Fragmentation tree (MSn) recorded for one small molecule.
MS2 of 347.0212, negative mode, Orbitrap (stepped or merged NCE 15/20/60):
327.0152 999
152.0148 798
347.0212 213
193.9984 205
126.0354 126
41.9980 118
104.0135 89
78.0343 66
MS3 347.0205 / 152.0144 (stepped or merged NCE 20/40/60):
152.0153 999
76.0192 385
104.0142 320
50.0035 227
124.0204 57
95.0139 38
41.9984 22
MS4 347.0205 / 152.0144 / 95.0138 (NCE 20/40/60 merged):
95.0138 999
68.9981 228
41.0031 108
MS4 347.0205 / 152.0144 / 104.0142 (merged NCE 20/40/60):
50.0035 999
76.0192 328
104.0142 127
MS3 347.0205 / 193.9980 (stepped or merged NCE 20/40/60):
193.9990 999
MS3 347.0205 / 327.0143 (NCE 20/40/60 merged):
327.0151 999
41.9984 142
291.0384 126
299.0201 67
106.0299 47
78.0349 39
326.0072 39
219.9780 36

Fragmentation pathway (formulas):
C14H8ClF4N2O2-, minus C7H4FNO2 gives C7H4ClF3N-
C14H8ClF4N2O2-, minus FH gives C14H7ClF3N2O2-
Question: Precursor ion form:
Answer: [M-H]-
Question: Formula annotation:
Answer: C14H9ClF4N2O2
Question: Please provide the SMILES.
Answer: O=C(Nc1ccc(Cl)c(C(F)(F)F)c1)Nc1ccc(O)cc1F
